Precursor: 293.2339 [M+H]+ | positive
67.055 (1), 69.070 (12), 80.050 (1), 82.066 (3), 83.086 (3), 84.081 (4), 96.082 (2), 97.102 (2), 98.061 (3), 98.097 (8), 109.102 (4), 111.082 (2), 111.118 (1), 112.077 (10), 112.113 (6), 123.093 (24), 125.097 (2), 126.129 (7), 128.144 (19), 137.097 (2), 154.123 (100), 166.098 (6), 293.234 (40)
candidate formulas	C16H28N4O (+1.1 ppm), C14H33N2O2P (-4.6 ppm), C9H25FN10 (+6.3 ppm); 6 CHNOPSFCl formulas within 10 ppm
formula	C16H28N4O
groups	urea; pyrazole
smiles	Cc1c(CCNC(=O)N2CCC(C)CC(C)C2)cnn1C
instrument	Bruker timsTOF Pro 2
collision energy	stepped 20/40/60 eV
ccs	172.6
